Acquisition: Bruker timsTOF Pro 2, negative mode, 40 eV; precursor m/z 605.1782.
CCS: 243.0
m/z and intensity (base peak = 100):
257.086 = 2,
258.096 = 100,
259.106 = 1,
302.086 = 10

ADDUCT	[2M-H]-
FORMULA	C16H17NO3S
SMILES	Cc1cscc1C(=O)Nc1ccc(C(C)(C)C(=O)O)cc1
